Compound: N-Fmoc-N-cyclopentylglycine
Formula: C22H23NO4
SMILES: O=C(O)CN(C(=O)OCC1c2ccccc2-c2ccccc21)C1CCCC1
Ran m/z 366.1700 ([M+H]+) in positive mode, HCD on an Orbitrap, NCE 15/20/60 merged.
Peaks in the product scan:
• [179.0854,1.00] [C14H11+]
• [178.0776,0.51] [C14H10+]
• [170.0810,0.03] [C8H12NO3+]
• [144.1016,0.65] [C7H14NO2+]
• [142.0860,0.04] [C7H12NO2+]
• [76.0389,0.30] [C2H6NO2+]
• [74.0234,0.03] [C2H4NO2+]
• [69.0696,0.11] [C5H9+]
